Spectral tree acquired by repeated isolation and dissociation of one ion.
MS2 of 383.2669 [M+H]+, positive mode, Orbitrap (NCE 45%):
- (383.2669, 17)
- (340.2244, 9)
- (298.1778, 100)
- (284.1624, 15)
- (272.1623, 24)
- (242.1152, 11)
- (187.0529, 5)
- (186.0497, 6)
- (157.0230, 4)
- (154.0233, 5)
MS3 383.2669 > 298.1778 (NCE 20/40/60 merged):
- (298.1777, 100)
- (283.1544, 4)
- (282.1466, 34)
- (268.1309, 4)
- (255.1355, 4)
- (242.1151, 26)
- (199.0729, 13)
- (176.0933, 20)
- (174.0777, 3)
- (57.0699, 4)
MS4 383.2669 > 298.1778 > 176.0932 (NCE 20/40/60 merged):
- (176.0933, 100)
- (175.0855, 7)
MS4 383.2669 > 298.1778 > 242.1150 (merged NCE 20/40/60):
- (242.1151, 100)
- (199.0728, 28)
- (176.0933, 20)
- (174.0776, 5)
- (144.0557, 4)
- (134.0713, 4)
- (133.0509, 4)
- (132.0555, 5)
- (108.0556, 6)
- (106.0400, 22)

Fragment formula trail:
C20H31N8+ -(C5H11N)-> C15H20N7+ -(C7H10N2)-> C8H10N5+
C20H31N8+ -(C5H11N)-> C15H20N7+ -(C4H8)-> C11H12N7+
FORMULA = C20H30N8
SMILES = CC(C)C1CN(c2nc(Nc3cc(C(C)(C)C)[nH]n3)c3cc[nH]c3n2)CCN1
NAME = spastazoline
